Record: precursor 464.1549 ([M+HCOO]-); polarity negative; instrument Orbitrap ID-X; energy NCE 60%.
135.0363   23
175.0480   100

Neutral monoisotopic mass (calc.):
419.1569
Possible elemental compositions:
C16H25F4NO7 (0.0 ppm), C20H20F3N5O2 (-0.5 ppm), C19H24F3NO6 (+2.7 ppm); 71 CHNOPSFCl formulas within 5 ppm
What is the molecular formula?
C20H20F3N5O2
For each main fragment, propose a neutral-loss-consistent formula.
135.0363 C7H4FN2-
Structure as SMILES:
CN(c1ncccc1C(F)(F)F)C1CCCN(C(=O)c2cc(-c3ccco3)[nH]n2)C1
